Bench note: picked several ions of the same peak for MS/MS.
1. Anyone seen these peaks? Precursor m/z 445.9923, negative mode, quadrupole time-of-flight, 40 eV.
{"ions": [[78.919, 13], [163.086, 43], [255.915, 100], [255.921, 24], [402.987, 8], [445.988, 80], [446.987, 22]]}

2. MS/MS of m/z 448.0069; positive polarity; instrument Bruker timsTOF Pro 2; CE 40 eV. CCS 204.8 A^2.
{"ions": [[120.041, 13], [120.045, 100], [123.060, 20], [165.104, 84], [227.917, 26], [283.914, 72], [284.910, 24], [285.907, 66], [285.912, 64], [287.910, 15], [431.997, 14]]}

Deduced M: 446.9996 from 445.9923 as [M-H]-, 446.9996 from 448.0069 as [M+H]+.
Formula: C19H15BrClN3O3
Fragments: from the [M+H]+ precursor, 283.914 C10H4BrClNO2+; 165.104 C9H13N2O+; 120.045 C7H6NO+
Smiles: CCNC(=O)c1ccc(NC(=O)c2c[nH]c3c(Cl)cc(Br)cc3c2=O)cc1
